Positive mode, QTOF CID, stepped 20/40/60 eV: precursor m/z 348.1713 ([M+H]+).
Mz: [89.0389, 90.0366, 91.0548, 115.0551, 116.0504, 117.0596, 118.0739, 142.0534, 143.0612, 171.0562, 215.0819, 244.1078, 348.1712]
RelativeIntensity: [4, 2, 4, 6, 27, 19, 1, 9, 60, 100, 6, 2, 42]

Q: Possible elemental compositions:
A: C21H21N3O2 (+1.9 ppm), C12H28Cl2FN5O (-4.2 ppm), C10H23F2N5O6 (+6.9 ppm), C14H26FN5S2 (+7.7 ppm); 52 CHNOPSFCl formulas within 10 ppm
Q: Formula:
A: C21H21N3O2
Q: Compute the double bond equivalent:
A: 13
Q: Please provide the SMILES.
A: c1(C(=O)N2CCOC(Cc3ccccc3)C2)cccc(-n2cccn2)c1
